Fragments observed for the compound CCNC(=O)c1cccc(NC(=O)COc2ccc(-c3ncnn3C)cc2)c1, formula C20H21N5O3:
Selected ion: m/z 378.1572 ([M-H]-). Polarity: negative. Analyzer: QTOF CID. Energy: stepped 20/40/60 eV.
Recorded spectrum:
MZ=118.030, rel=5
MZ=131.038, rel=8
MZ=159.044, rel=57
MZ=164.072, rel=8
MZ=173.084, rel=4
MZ=174.068, rel=100
MZ=204.068, rel=3
MZ=249.115, rel=3
MZ=305.128, rel=3
MZ=320.153, rel=64
MZ=378.158, rel=27
